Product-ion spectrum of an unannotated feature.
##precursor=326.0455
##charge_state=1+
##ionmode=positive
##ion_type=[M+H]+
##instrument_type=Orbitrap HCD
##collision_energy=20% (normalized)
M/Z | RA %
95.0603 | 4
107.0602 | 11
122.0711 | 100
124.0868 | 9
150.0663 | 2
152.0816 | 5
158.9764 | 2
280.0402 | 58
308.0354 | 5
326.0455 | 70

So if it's [M+H]+, the molecule itself is 326.0455 - 1.0073 = 325.0382 Da.
Within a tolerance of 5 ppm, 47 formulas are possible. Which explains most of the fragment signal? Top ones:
C13H13ClN3O3P -0.3 ppm, 100%
C14H13Cl2N3O2 -0.8 ppm, 100%
C6H12F4N5O2PS -1.0 ppm, 100%
C8H10F2N5O5P -1.7 ppm, 100%
C9H10ClF2N5O4 -2.2 ppm, 100%
Parsimony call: C14H13Cl2N3O2 (-0.8 ppm, RDBE 9) beats C13H13ClN3O3P, which covers the fragments equally but needs more heteroatom kinds.
Explained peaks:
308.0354 C14H12Cl2N3O+, loss of water (H2O)
280.0402 C13H12Cl2N3+, loss of CH2O2
152.0816 C7H10N3O+, loss of C7H4Cl2O
124.0868 C6H10N3+, loss of C8H4Cl2O2
122.0711 C6H8N3+, loss of C8H6Cl2O2
107.0602 C6H7N2+, loss of C8H7Cl2NO2
95.0603 C5H7N2+, loss of C9H7Cl2NO2
Rough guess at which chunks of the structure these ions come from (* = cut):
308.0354 *C(C(=O)N1CCc2[nH]ncc2C1)c1cc(Cl)cc(Cl)c1
152.0816 *C(=O)N1CCc2[nH]ncc2C1
124.0868 *N1CCc2[nH]ncc2C1
122.0711 *N1CCc2[nH]ncc2C1
Identified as O=C(C(O)c1cc(Cl)cc(Cl)c1)N1CCc2[nH]ncc2C1 (molecular formula C14H13Cl2N3O2).
A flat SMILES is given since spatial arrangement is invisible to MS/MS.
